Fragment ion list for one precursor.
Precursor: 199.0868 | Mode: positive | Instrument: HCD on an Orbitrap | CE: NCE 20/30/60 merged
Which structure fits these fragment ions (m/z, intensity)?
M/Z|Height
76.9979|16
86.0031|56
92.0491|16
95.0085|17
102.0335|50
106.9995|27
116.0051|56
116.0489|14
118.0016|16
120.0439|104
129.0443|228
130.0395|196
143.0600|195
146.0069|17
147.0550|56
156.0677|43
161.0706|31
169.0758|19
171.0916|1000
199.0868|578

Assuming [M+H-H2O]+, subtracting the adduct gives 199.0868 + 17.0033 = 216.0901 Da for the neutral.
Mass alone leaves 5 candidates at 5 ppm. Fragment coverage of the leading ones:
C12H12N2O2 +1.0 ppm, 81%
C9H13FN2O3 -4.3 ppm, 9%
m/z 171.0916 -> C11H11N2+ (from C12H12N2O2); no match within C9H13FN2O3.
Formula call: C12H12N2O2 | +1.0 ppm | RDBE 8
My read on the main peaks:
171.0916 C11H11N2+, loss of carbon monoxide (CO)
156.0677 C10H8N2+, loss of C2H3O
143.0600 C9H7N2+, loss of C3H4O
129.0443 C8H5N2+, loss of C4H6O
Rough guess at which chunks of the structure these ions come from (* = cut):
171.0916 *C(C)Cc1cnc2ccccc2n1
156.0677 *C(*)Cc1cnc2ccccc2n1
143.0600 *Cc1cnc2ccccc2n1
129.0443 *c1cnc2ccccc2n1
Formula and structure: C12H12N2O2; O=C(O)C(C)Cc1cnc2ccccc2n1
